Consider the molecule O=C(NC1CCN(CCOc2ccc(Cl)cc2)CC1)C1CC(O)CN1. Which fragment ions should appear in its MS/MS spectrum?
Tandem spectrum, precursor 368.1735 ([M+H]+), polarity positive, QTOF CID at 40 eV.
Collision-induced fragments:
**s 30-100%** 86.061 [C4H8NO+] / 238.100 [C13H17ClNO+]
**m 5-30%** 96.081 [C6H10N+] / 111.105 [C7H13N+] / 184.053 [C9H11ClNO+] / 255.127 [C13H20ClN2O+] / 368.175 [C18H27ClN3O3+]
**w 0-5%** 236.084 [C13H15ClNO+]
CCS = 184.8
